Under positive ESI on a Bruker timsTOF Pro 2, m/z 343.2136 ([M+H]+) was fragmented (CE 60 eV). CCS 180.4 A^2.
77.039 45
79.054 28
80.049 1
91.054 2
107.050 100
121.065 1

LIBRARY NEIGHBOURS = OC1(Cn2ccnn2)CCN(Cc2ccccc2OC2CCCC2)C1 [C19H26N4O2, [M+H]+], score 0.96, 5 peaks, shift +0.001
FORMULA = C19H26N4O2
FRAGMENTS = 107.050 C7H7O+; 79.054 C6H7+; 77.039 C6H5+
GROUPS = methoxy; tertiary amine; benzene ring; pyrrolidine
SMILES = COC1CN(Cc2ccccc2OC2CCCC2)CC1c1c[nH]nn1
